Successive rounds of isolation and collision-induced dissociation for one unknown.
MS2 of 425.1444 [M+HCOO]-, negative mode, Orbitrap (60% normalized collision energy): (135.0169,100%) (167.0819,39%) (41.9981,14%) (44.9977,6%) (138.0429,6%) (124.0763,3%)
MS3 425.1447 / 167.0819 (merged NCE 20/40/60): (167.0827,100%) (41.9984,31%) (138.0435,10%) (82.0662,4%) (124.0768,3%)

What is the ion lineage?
C19H20F3N4O4-, minus C11H9F3N2O2 gives C8H11N2O2-
FORMULA	C18H19F3N4O2
SMILES	CNC(=O)C1(NC(=O)c2cccc(-n3nccc3C(F)(F)F)c2)CCCC1
